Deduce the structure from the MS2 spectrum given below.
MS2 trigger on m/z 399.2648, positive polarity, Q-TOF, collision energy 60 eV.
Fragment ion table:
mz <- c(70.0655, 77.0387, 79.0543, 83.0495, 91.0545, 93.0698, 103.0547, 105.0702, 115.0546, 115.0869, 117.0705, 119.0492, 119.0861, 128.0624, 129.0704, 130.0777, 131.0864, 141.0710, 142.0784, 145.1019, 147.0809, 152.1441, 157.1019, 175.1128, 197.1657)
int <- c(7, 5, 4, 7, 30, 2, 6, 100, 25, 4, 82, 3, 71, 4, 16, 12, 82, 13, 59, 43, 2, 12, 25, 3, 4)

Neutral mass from [M+H]+: 399.2648 - 1.0073 = 398.2575 Da.
With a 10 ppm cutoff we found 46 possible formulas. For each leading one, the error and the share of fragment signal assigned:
C17H34N8OS -0.3 ppm, 98%
C24H34N2O3 +1.5 ppm, 100%
C20H30N8O +8.2 ppm, 100%
Equal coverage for C24H34N2O3 and C20H30N8O in the MS/MS; the formula we report is C24H34N2O3 (+1.5 ppm, RDBE 9).
Fragment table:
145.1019 C11H13+, loss of C13H22N2O3
142.0784 C11H10+, loss of C13H25N2O3
131.0864 C10H11+, loss of C14H24N2O3
119.0861 C9H11+, loss of C15H24N2O3
117.0705 C9H9+, loss of C15H26N2O3
105.0702 C8H9+, loss of C16H26N2O3
91.0545 C7H7+, loss of C17H28N2O3
Formula C24H34N2O3 - structure Cc1ccccc1C1(C(=O)NC2CCCN(C3CCCCC3)C2=O)CCOCC1.
